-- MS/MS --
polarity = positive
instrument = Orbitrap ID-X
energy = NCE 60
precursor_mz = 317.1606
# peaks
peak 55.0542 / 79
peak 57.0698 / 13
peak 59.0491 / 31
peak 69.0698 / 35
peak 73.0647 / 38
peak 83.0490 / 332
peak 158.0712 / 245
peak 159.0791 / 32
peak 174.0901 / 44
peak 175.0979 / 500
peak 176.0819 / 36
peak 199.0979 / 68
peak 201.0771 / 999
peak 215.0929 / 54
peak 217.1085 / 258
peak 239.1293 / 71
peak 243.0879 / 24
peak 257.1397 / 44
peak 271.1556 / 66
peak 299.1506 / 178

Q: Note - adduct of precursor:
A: [M+H]+
Q: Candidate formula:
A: C16H20N4O3
Q: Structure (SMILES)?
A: Cn1cnnc1-c1cccc(NC(=O)CC(C)(C)CC(=O)O)c1
Q: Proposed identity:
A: 3,3-dimethyl-5-{[3-(4-methyl-4H-1,2,4-triazol-3-yl)phenyl]amino}-5-oxopentanoic acid
